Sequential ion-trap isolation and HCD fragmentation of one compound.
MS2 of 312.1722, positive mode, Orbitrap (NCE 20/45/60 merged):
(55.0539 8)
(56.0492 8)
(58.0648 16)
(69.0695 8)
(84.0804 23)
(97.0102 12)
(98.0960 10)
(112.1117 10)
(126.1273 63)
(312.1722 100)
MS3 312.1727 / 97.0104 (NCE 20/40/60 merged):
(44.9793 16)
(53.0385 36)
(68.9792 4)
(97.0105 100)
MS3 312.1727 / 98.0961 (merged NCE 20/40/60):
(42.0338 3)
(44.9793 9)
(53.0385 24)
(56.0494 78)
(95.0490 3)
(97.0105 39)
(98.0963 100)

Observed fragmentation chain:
C17H27ClNO2+, minus C11H15ClO2 gives C6H12N+
Note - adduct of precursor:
[M+H]+
Suggest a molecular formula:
C17H26ClNO2
Structure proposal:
Cc1cc(Cl)ccc1OCCOCCN1CCC(C)CC1
